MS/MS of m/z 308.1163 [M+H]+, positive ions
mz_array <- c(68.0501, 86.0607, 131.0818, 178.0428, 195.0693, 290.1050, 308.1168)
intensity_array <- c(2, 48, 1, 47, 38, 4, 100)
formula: C15H18ClN3O2
fragments: 290.1050 C15H17ClN3O+; 195.0693 C10H12ClN2+; 178.0428 C10H9ClN+; 86.0607 C4H8NO+
smiles: O=C(NCCc1c[nH]c2ccc(Cl)cc12)C1CC(O)CN1
instrument: Bruker timsTOF Pro 2
collision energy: 20 eV
ccs: 166.7
